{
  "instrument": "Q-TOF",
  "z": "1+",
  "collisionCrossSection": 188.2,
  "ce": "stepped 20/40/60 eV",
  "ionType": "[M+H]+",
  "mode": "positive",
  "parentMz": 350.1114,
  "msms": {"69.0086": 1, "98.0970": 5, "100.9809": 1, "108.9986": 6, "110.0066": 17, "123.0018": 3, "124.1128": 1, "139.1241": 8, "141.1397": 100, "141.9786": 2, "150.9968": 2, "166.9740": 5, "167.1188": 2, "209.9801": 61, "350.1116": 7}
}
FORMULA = C15H19N5OS2
SMILES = O=C(Nc1nnc(-c2ccsc2)s1)N1CCN2CCCCC2C1
